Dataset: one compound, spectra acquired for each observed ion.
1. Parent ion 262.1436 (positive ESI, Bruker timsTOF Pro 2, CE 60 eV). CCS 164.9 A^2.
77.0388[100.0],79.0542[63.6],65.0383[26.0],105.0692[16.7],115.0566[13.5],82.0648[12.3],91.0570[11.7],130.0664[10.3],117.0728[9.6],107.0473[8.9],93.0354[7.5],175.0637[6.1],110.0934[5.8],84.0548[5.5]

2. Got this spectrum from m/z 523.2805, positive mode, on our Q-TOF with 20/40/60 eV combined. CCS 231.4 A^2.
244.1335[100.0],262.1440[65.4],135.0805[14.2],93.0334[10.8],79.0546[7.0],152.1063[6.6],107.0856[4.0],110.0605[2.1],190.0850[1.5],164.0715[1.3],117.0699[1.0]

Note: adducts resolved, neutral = 261.1363 from 262.1436 as [M+H]+, 261.1366 from 523.2805 as [2M+H]+.
- Elemental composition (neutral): C15H19NO3
- Key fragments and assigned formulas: from the [M+H]+ precursor, 105.0692 C8H9+; 82.0648 C5H8N+; 79.0542 C6H7+; 77.0388 C6H5+; 65.0383 C5H5+
- Output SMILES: C1CC2CC1C1C(C(=O)NC3CC4(C(=O)O)CC34)C21
- Title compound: (1RS,3SR,4SR)-3-[(1R,2S,3R,4R,5S)-tricyclo[3.2.1.0,2,4]octane-3-amido]bicyclo[2.1.0]pentane-1-carboxylic acid
